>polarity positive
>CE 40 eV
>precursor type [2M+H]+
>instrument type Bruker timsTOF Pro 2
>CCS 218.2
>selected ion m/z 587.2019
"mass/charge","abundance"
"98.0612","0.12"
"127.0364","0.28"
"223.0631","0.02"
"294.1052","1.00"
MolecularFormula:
C14H13F2N3O2
Report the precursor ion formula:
C28H27F4N6O4+
Suggested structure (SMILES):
CN1CC(c2nc(Cc3ccc(F)cc3F)no2)CC1=O
Can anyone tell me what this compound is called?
4-{3-[(2,4-difluorophenyl)methyl]-1,2,4-oxadiazol-5-yl}-1-methylpyrrolidin-2-one
